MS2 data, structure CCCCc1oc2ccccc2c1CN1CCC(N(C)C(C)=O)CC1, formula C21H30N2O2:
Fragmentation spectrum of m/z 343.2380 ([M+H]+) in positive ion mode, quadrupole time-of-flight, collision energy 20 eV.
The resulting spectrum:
Large, over 30% | 145.065 [C10H9O+]; 187.112 [C13H15O+]
Medium, 5 to 30% | 157.134 [C8H17N2O+]; 343.239 [C21H31N2O2+]
